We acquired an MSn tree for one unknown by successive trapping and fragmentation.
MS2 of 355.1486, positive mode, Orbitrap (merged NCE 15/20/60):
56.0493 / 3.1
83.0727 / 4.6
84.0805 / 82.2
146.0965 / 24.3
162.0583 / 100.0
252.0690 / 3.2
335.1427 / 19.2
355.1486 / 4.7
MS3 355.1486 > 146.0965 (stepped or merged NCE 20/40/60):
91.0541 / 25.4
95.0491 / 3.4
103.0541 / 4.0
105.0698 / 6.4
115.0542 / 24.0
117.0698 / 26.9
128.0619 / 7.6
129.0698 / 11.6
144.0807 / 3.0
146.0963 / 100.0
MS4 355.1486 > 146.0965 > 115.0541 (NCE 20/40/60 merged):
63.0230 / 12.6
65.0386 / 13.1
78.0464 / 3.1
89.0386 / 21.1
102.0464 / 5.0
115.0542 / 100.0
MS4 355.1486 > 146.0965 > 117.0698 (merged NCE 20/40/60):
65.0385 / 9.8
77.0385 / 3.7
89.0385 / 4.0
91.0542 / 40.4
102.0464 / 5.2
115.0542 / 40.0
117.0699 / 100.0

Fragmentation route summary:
C17H24FN2O3S+ -(C7H12FNO3S)-> C10H12N+ -(CH5N)-> C9H7+
C17H24FN2O3S+ -(C7H12FNO3S)-> C10H12N+ -(CH3N)-> C9H9+
1. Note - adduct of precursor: [M+H]+
2. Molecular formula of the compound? C17H23FN2O3S
3. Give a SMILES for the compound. CS(=O)(=O)N1CCCCC1C(=O)N1CCC(F)(c2ccccc2)C1
